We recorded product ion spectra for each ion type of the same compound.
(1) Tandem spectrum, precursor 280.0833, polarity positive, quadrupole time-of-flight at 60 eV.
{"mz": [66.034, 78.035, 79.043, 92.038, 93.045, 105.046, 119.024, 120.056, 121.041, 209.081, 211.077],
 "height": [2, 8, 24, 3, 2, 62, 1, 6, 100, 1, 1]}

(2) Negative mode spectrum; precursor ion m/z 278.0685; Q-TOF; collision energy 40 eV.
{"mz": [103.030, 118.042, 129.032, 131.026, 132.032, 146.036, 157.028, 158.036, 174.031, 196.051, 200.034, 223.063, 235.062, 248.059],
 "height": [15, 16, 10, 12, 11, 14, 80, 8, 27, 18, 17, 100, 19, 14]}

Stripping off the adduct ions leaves 279.0760 from 280.0833 as [M+H]+, 279.0758 from 278.0685 as [M-H]-.
FORMULA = C14H9N5O2
FRAGMENTS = from the [M+H]+ precursor, 120.056 C6H6N3+, 105.046 C6H5N2+, 79.043 C5H5N+, 78.035 C5H4N+
SMILES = O=c1[nH]c2cccc(-c3nc(-c4ccncc4)no3)c2[nH]1
NAME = 4-[3-(pyridin-4-yl)-1,2,4-oxadiazol-5-yl]-2,3-dihydro-1H-1,3-benzodiazol-2-one
